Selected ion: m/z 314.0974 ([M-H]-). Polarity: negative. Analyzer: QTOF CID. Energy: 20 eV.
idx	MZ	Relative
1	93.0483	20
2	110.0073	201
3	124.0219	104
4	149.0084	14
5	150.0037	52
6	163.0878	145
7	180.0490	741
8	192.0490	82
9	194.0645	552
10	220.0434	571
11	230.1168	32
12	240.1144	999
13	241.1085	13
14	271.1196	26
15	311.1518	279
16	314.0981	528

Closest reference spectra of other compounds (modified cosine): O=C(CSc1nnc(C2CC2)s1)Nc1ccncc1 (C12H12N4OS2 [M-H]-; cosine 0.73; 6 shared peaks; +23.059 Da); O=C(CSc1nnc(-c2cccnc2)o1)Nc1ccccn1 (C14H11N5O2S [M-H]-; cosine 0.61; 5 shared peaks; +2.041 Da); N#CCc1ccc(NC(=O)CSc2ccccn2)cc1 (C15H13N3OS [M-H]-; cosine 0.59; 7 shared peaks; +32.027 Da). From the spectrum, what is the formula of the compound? C16H17N3O2S. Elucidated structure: CN(C)C(=O)c1ccc(NC(=O)CSc2ccccn2)cc1.
